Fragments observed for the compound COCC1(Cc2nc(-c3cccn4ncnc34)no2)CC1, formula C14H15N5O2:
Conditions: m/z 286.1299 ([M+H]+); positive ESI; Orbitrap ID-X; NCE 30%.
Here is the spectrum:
67.054 <29> C5H7+;
82.065 <32>;
85.065 <13> C5H9O+;
92.049 <16>;
95.049 <25>;
160.062 <100> C7H6N5+;
197.082 <8>;
199.098 <13>;
212.093 <13> C11H10N5+;
226.109 <68> C12H12N5+;
254.104 <41> C13H12N5O+;
286.130 <13> C14H16N5O2+
